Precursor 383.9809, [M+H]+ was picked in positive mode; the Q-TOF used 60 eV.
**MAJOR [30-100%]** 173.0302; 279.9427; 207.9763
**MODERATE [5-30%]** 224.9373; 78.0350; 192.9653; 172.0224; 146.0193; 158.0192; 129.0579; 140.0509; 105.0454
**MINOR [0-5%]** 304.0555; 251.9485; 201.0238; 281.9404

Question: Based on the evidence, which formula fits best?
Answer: C17H10BrN3OS
Question: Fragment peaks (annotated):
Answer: 304.0555 C17H10N3OS+; 78.0350 C5H4N+
Question: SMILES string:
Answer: O=c1[nH]c(-c2ccccn2)nc2cc(-c3cccc(Br)c3)sc12
Question: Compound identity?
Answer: 6-(3-bromophenyl)-2-(pyridin-2-yl)-3H,4H-thieno[3,2-d]pyrimidin-4-one
